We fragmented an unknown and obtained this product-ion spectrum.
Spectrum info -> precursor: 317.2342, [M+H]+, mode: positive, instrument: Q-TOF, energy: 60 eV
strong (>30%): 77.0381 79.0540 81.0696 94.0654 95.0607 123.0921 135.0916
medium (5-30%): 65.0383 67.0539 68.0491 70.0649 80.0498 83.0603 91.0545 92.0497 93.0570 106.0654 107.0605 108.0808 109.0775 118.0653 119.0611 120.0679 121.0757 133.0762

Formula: C18H28N4O
Functional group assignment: urea; pyrrolidine; pyrazole
Propose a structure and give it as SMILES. Cn1cc(C2CCN(C(=O)NCC3(C4CCC4)CCC3)C2)cn1
